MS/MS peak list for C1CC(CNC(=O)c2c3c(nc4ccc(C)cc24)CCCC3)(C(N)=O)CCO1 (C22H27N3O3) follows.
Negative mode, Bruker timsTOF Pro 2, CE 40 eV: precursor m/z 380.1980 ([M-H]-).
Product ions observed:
mass_to_charge 110.0618; y 33; ion C6H8NO- / mass_to_charge 126.0555; y 14; ion C6H8NO2- / mass_to_charge 128.0721; y 41; ion C6H10NO2- / mass_to_charge 183.0769; y 6; ion C8H11N2O3- / mass_to_charge 196.1137; y 100; ion C14H14N- / mass_to_charge 335.1747; y 9; ion C21H23N2O2- / mass_to_charge 362.1874; y 38; ion C22H24N3O2- / mass_to_charge 380.1978; y 14; ion C22H26N3O3-
Collision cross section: 197.4
